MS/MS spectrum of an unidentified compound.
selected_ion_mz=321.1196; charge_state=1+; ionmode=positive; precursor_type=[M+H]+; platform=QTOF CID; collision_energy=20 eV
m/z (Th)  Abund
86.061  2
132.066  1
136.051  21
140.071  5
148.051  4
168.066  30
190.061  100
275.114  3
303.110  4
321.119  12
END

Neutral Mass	320.1121
Fragments	303.110 C14H15N4O4+; 190.061 C9H8N3O2+; 168.066 C8H10NO3+; 148.051 C7H6N3O+; 140.071 C7H10NO2+; 136.051 C6H6N3O+
Neutral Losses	H2O (water) to 303.110
Formula	C14H16N4O5
Rdbe	9
Groups	carboxylic acid; amide; pyridine; morpholine
Smiles	O=C(O)C1COCCN1C(=O)CCn1nc2ccccn2c1=O
